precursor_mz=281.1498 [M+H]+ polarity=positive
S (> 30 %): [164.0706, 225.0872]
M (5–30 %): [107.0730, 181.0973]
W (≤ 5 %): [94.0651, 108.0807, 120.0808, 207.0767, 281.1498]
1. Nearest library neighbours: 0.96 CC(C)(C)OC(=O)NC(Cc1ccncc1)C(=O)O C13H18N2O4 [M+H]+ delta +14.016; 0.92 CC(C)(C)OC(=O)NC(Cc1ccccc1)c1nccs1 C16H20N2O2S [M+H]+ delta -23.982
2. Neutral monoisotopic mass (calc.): 280.1423
3. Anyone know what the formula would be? C14H20N2O4
4. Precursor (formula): C14H21N2O4+
5. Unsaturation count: 6
6. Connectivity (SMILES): Cc1cc(CC(NC(=O)OC(C)(C)C)C(=O)O)ccn1
7. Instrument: Orbitrap ID-X
8. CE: NCE 30%
